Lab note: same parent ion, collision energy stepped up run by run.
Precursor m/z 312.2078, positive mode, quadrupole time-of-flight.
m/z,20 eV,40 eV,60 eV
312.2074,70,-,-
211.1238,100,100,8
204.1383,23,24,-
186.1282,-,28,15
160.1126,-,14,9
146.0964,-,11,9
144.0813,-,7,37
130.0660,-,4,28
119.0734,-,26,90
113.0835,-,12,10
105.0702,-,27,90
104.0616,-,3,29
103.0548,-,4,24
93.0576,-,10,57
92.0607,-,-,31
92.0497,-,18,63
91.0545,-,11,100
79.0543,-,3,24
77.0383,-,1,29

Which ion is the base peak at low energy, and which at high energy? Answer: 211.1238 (C14H15N2+) and 91.0545 (C7H7+), respectively.
1. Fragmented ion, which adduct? [M+H]+
2. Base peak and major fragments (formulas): 211.1238 C14H15N2+, 204.1383 C13H18NO+, 186.1282 C13H16N+, 160.1126 C11H14N+, 146.0964 C10H12N+, 144.0813 C10H10N+, 130.0660 C9H8N+, 119.0734 C8H9N+
3. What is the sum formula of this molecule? C19H25N3O
4. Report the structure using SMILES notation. Cc1cccc(NCc2ccc(CN3CCC(O)CC3)cc2)n1
